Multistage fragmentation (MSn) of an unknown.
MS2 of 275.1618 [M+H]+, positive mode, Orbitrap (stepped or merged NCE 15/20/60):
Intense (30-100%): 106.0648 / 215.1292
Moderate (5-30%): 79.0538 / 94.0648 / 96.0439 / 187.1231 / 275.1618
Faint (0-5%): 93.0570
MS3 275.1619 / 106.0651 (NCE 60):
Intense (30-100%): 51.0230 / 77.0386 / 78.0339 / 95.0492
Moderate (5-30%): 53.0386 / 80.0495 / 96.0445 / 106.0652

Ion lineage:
C13H19N6O+, minus C6H11N5O gives C7H8N+
Formula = C13H18N6O
Smiles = CC(C)(NC(N)=O)c1cn(CCc2cccnc2)nn1
